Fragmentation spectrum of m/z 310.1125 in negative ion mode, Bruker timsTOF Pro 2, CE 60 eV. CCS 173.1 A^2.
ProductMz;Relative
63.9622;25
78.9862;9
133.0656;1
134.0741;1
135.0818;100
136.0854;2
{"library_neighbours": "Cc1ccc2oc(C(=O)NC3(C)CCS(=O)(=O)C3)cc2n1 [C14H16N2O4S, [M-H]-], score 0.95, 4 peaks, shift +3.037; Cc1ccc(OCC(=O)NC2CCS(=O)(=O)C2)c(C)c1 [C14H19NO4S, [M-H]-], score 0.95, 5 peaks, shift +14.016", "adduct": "[M-H]-", "formula": "C15H21NO4S", "fragments": "135.0818 C9H11O-; 78.9862 CH3O2S-; 63.9622 O2S-", "smiles": "Cc1cc(C)c(OCC(=O)NC2CCS(=O)(=O)C2)c(C)c1"}
